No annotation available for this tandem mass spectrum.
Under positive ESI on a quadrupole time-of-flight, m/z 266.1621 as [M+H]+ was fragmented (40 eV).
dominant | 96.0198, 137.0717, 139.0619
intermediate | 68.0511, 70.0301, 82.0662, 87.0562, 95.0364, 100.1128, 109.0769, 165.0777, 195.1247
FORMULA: C12H19N5O2
NAME: 3-methyl-1-(2-methylpropyl)-4-(1H-1,2,3-triazole-4-carbonyl)piperazin-2-one
SMILES: CC(C)CN1CCN(C(=O)c2c[nH]nn2)C(C)C1=O
